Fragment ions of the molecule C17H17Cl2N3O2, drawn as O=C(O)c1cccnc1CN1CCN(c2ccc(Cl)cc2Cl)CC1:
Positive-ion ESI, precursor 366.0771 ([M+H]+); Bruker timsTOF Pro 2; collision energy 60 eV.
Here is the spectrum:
80.049 10.7; 92.050 13.6; 108.045 14.6; 117.058 14.3; 136.040 14.4; 144.961 12.9; 152.027 26.7; 153.035 21.5; 171.972 100.0; 188.003 83.1; 200.004 22.1; 228.022 30.7
CCS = 185.6
